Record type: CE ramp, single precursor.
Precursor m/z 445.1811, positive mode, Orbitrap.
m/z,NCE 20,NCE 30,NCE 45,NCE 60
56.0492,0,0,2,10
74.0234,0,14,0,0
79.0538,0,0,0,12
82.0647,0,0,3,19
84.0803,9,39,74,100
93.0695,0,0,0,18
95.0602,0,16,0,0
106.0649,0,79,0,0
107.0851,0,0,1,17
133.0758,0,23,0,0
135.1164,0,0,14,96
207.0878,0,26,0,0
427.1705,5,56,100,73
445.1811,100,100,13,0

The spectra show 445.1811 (C25H31Cl2N2O+) as the strongest signal at low energy, with 84.0803 (C5H10N+) taking its place at high energy.
ADDUCT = [M+H]+
FRAGMENTS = 427.1705 C25H29Cl2N2+, 135.1164 C10H15+, 107.0851 C8H11+, 93.0695 C7H9+, 84.0803 C5H10N+, 82.0647 C5H8N+, 79.0538 C6H7+
FORMULA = C25H30Cl2N2O
SMILES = OC(c1cc(C23CC4CC(CC(C4)C2)C3)nc2c(Cl)cc(Cl)cc12)C1CCCCN1
